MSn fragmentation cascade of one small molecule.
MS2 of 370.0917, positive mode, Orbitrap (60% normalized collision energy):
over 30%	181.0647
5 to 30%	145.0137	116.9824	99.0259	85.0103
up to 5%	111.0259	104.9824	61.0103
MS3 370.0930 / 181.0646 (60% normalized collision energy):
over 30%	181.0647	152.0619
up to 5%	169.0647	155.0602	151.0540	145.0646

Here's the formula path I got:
C20H20NO2S2+, minus C7H11NOS2 gives C13H9O+
- What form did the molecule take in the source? [M+H-H2O]+
- What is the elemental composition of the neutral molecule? C20H21NO3S2
- Give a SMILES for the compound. OC1(CNC(=O)C2c3ccccc3Oc3ccccc32)CSCCSC1
